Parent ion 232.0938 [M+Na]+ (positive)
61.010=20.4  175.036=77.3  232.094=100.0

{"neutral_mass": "209.1052", "formula": "C11H15NO3", "precursor_ion": "C11H15NNaO3+", "fragments": "175.036 C8H8NaO3+", "smiles": "O=C(O)C1CC=CCC1C(=O)NC1CC1", "instrument": "Orbitrap ID-X", "collision_energy": "stepped or merged NCE 20/30/60"}
